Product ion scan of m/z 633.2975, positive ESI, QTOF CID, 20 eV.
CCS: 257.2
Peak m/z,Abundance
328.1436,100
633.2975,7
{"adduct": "[2M+Na]+", "formula": "C16H20FN3O2"}
